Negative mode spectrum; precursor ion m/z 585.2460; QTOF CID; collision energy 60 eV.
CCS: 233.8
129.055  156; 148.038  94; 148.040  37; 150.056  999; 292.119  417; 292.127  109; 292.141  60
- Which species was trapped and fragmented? [2M-H]-
- Empirical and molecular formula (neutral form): C15H19NO5
- Interpreted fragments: 292.119 C15H18NO5-; 150.056 C8H8NO2-; 148.040 C8H6NO2-; 129.055 C6H9O3-
- Give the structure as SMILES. COc1ccccc1C(=O)NCC1(C(=O)O)CCOCC1
